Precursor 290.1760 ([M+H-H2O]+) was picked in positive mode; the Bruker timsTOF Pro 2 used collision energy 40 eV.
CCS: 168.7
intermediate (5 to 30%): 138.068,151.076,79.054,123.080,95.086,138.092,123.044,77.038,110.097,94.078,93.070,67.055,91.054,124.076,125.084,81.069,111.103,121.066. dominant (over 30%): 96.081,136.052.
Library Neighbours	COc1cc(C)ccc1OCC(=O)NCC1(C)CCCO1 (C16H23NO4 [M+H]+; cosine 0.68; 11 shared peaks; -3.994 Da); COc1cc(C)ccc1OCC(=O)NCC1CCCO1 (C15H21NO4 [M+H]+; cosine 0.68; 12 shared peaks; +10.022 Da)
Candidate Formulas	C17H25NO4 (+3.0 ppm), C12H26ClN5O2 (+5.8 ppm), C11H26N5O3P (+6.4 ppm), C17H26ClN3 (-7.3 ppm); 15 CHNOPSFCl formulas within 10 ppm
Formula	C17H25NO4
Fragments	151.076 C9H11O2+; 138.068 C8H10O2+; 136.052 C8H8O2+; 96.081 C6H10N+; 79.054 C6H7+
Rdbe	6
Groups	amide; alcohol; methoxy; benzene ring
Smiles	COc1cc(C)ccc1OCC(=O)N1CCCC(C)(O)CC1
